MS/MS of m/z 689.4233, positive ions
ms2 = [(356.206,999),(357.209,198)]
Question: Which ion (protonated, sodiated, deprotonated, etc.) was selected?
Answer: [2M+Na]+
Question: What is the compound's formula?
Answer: C17H27N5O2
Question: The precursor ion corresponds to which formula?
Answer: C34H54N10NaO4+
Question: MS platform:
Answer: Bruker timsTOF Pro 2
Question: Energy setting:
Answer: 20/40/60 eV combined
Question: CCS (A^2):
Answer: 259.1
